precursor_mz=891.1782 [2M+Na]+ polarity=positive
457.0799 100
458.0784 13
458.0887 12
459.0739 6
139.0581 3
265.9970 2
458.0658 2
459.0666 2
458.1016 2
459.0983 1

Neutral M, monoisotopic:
434.0923
Neutral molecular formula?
C18H18F4N2O4S
Q: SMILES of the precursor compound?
c1(CN(C)S(=O)(=O)c2ccc(C(=O)NCC(F)(F)F)cc2)ccc(OC)c(F)c1
MS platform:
Bruker timsTOF Pro 2
Collision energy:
stepped 20/40/60 eV
